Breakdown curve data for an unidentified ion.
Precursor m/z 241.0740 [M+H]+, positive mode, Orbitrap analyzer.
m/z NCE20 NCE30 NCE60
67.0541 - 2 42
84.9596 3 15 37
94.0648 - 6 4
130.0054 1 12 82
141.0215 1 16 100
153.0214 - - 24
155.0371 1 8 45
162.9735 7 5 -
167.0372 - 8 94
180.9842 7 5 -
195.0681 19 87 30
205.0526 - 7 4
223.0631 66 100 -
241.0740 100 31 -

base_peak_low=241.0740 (C11H14ClN2O2+); base_peak_high=141.0215 (C6H6ClN2+)
{"formula": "C11H13ClN2O2", "smiles": "O=C(O)C1CCCN(c2ncccc2Cl)C1"}
